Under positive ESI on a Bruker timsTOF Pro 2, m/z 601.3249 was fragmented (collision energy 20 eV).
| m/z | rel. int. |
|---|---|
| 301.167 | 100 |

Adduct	[2M+H]+
Formula	C16H20N4O2
Fragments	301.167 C16H21N4O2+
